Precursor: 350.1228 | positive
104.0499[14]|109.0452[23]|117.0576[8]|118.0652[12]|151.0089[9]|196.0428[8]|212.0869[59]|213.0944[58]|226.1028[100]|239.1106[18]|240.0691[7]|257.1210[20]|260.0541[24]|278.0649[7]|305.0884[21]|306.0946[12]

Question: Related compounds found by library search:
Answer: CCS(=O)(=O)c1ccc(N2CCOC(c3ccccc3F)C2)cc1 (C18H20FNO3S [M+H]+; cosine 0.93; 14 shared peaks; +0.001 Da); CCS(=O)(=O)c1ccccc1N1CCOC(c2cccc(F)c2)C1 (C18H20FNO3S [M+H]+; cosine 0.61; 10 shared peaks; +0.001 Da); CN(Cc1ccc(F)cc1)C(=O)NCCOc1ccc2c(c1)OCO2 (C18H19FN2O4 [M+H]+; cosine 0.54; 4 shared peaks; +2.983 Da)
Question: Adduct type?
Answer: [M+H]+
Question: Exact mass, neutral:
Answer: 349.1148
Question: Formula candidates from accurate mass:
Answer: C12H26Cl2FN3OS (-0.7 ppm), C18H20FNO3S (+2.1 ppm), C16H22F3NS2 (+2.7 ppm), C10H24FN3O5S2 (+4.0 ppm), C10H25ClFN5OS2 (-5.1 ppm); 80 CHNOPSFCl formulas within 10 ppm
Question: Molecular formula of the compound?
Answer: C18H20FNO3S
Question: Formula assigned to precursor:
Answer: C18H21FNO3S+
Question: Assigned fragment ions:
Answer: 306.0946 C16H17FNO2S+; 305.0884 C16H16FNO2S+; 260.0541 C14H11FNOS+; 226.1028 C15H13FN+; 212.0869 C14H11FN+; 118.0652 C8H8N+; 109.0452 C7H6F+; 104.0499 C7H6N+
Question: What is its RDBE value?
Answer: 9
Question: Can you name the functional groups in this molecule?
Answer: sulfone, aniline nitrogen, benzene ring, morpholine, aryl fluoride
Question: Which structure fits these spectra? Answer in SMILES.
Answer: CCS(=O)(=O)c1ccc(N2CCOC(c3cccc(F)c3)C2)cc1
Question: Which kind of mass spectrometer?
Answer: Bruker timsTOF Pro 2
Question: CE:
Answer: 40 eV
Question: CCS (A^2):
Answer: 191.0
